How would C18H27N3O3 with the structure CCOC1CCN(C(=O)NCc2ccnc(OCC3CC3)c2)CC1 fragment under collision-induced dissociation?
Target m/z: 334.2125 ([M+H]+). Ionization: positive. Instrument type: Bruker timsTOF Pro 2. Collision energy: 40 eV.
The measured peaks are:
Strong (>30%): 151.051	84.081. Medium (5-30%): 234.124	156.102	133.041	128.072	112.113	110.061. Weak (<5%): 205.098	163.051	130.123	82.065	67.055.
CCS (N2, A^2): 187.7
